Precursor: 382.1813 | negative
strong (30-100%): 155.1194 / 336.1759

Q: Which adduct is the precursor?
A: [M+HCOO]-
Q: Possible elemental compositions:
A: C14H28FN3O3S (-1.3 ppm), C17H27N3O2S (+2.1 ppm), C14H29Cl2N5 (+9.2 ppm); 29 CHNOPSFCl formulas within 10 ppm
Q: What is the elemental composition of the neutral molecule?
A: C17H27N3O2S
Q: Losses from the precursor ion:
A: CH2O2 (formic acid from the adduct) to 336.1759
Q: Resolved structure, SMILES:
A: CCNC(=O)C1CCCN(C(=O)NC(C)c2cc(C)sc2C)C1
Q: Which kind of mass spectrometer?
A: Bruker timsTOF Pro 2
Q: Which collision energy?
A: 20/40/60 eV combined
Q: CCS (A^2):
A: 193.3
